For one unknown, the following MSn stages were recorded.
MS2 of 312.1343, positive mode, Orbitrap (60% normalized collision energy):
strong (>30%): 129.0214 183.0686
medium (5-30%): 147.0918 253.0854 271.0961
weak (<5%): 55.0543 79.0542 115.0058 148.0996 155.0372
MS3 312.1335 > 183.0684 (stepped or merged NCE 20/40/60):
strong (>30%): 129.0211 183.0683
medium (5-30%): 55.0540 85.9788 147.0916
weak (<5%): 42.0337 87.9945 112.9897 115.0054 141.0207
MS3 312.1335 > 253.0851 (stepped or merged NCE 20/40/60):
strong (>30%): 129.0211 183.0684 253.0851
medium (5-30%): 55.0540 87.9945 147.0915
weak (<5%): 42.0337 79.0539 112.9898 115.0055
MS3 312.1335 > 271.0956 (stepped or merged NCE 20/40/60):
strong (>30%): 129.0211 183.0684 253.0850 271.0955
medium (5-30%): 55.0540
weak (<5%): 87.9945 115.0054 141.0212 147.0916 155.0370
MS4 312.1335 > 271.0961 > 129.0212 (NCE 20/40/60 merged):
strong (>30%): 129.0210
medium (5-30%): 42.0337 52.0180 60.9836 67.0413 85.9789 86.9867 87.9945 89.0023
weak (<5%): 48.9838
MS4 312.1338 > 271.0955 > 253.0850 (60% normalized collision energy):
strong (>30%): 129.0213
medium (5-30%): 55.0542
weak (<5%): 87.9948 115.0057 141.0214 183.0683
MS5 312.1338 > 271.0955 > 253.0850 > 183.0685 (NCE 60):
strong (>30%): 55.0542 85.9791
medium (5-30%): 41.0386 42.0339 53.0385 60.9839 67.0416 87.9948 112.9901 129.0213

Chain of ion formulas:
C12H19ClN7O+ -(CH5N3)-> C11H14ClN4O+
C12H19ClN7O+ -(C3H5)-> C9H14ClN7O+ -(H2O)-> C9H12ClN7+
Adduct: [M+H]+
Formula: C12H18ClN7O
Class: Diazines / Pyrazines
Smiles: NC(N)=NC(=O)c1nc(Cl)c(N2CCCCCC2)nc1N
Name: n,n-hexamethyleneamiloride
